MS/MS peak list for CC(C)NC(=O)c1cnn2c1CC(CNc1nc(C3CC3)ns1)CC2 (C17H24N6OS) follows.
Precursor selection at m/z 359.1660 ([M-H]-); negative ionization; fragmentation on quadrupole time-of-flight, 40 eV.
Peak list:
major [over 30%]:
218.130 [C12H16N3O-]; 260.152
moderate [5 to 30%]:
133.078 [C8H9N2-]; 140.029 [C5H6N3S-]; 175.099 [C9H11N4-]
minor [up to 5%]:
134.071 [C7H8N3-]; 206.129 [C11H16N3O-]; 359.165 [C17H23N6OS-]
Ion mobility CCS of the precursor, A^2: 186.7
